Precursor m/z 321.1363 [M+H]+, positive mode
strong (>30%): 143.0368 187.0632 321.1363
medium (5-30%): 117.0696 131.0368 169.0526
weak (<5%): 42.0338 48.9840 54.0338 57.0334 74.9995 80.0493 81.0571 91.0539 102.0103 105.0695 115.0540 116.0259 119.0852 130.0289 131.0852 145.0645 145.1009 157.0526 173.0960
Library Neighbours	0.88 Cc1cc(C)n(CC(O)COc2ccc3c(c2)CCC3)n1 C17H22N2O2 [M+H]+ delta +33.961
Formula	C17H21ClN2O2
Diagnostic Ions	91.0539 = benzyl/tropylium
Smiles	Cc1nn(CC(O)COc2ccc3c(c2)CCC3)c(C)c1Cl
Instrument	Orbitrap ID-X, MSn scans merged into one pseudo-MS2
Collision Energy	merged NCE 15/20/40/60
